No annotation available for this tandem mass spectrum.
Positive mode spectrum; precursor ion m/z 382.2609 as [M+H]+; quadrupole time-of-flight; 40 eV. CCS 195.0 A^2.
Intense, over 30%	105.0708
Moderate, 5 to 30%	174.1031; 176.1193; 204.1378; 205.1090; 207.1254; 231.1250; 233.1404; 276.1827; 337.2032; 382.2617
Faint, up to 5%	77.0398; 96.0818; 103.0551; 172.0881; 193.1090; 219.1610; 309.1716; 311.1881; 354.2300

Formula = C22H31N5O
Smiles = Cc1cccc(CN(C)C(=O)c2nc(C)c(C)c(N3CCC(N(C)C)C3)n2)c1
